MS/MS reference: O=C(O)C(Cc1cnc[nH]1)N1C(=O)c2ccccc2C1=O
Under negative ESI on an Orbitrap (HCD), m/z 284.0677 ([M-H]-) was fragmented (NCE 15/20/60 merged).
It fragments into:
major at m/z 146.0235 [C8H4NO2-].
moderate at m/z 41.9980 [CNO-]; 240.0760 [C13H10N3O2-]; 284.0656 [C14H10N3O4-].
